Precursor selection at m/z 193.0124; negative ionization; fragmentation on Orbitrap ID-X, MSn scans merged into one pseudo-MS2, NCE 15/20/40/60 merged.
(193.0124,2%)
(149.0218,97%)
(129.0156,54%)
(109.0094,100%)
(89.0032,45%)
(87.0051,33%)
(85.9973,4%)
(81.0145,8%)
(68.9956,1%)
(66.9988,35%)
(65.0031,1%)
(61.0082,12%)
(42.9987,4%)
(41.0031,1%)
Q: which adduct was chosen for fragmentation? [M-H]-. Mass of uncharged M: 194.0191. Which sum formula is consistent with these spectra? C7H5F3O3. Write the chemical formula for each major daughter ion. 149.0218 C6H4F3O-; 129.0156 C6H3F2O-; 109.0094 C6H2FO-; 89.0032 C6HO-; 61.0082 C5H-. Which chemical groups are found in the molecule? carboxylic acid, furan, trifluoromethyl. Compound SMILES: Cc1cc(C(=O)O)c(C(F)(F)F)o1.
